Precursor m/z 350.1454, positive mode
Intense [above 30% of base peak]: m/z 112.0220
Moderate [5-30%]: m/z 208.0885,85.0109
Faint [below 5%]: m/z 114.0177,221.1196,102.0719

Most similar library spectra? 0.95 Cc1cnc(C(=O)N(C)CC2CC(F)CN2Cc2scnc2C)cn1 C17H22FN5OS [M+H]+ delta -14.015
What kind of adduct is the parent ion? [M+H]+
Which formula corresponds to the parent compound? C16H20FN5OS
Major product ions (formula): 208.0885 C10H11FN3O+; 112.0220 C5H6NS+
Suggested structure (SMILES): Cc1ncsc1CN1CC(F)CC1CN(C)C(=O)c1cnccn1
Instrument: Bruker timsTOF Pro 2
Energy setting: 40 eV
Collision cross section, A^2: 176.6
